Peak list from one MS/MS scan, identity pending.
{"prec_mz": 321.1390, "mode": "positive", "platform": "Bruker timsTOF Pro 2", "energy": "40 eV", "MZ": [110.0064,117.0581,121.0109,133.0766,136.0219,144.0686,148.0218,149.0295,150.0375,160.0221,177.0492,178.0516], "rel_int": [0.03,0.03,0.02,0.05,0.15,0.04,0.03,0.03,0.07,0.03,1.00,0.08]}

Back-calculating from [M+H]+, 321.1390 - 1.0073 yields a neutral mass of 320.1317 Da.
48 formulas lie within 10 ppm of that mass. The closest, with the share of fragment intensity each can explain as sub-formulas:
C12H21FN4O3S -0.4 ppm, 94%
C10H23F2N2O5P +1.4 ppm, 69%
C15H20N4O2S +3.2 ppm, 100%
C10H20F4N4OS +7.3 ppm, 71%
C10H18F2N8S -8.1 ppm, 93%
C15H20N4O2S (+3.2 ppm, RDBE 8) gives the best fit to the product ions.
Annotated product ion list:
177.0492 C9H9N2S+, loss of C6H12N2O2
133.0766 C8H9N2+, loss of C7H12N2O2S
Correct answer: s1cccc1-c1nn(C)cc1CN(C)CCN1CCOC1=O with formula C15H20N4O2S
